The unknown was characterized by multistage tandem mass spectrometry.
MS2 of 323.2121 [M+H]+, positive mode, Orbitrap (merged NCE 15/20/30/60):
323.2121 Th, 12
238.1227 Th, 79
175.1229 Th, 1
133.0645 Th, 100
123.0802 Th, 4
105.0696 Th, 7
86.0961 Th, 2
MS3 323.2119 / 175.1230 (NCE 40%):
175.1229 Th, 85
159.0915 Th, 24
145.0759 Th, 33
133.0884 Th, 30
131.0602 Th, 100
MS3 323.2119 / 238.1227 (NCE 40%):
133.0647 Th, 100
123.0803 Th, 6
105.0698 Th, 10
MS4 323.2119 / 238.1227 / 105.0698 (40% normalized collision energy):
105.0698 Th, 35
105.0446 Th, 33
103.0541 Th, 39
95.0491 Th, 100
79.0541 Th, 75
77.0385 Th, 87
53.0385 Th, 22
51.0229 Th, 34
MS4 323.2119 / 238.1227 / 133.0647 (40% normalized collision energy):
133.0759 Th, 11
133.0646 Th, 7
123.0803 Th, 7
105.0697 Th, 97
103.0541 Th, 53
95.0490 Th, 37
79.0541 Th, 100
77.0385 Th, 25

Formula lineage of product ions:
C21H27N2O+, minus C10H12O gives C11H15N2+
C21H27N2O+, minus C5H11N gives C16H16NO+, minus C8H7NO gives C8H9+
C21H27N2O+, minus C5H11N gives C16H16NO+, minus C7H7N gives C9H9O+
{"formula": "C21H26N2O", "smiles": "Cc1ccc(C(=O)Nc2ccc(CN3CCCCC3)cc2)cc1C"}
